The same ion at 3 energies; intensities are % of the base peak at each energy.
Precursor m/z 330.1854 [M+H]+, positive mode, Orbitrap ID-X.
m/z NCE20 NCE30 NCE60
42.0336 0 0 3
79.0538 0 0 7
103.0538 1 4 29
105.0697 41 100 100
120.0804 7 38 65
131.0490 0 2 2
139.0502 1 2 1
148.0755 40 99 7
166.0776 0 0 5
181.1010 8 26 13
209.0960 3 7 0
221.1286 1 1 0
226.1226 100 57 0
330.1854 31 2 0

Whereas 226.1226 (C15H16NO+) is the most intense fragment under gentle conditions, 105.0697 (C8H9+) prevails under harsh ones.
fragments: 226.1226 C15H16NO+; 181.1010 C14H13+; 148.0755 C9H10NO+; 120.0804 C8H10N+; 105.0697 C8H9+; 103.0538 C8H7+
formula: C23H23NO
smiles: CC(NC(=O)C(C)(c1ccccc1)c1ccccc1)c1ccccc1
